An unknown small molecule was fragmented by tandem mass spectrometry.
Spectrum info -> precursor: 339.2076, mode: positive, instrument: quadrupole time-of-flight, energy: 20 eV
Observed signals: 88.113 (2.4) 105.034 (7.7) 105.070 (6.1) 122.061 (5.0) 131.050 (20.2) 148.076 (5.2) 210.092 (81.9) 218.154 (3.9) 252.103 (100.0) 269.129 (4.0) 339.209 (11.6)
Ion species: [M+H]+
Molecular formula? C21H26N2O2
Identify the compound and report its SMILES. CCC(C)(C)NC(=O)CC(NC(=O)c1ccccc1)c1ccccc1
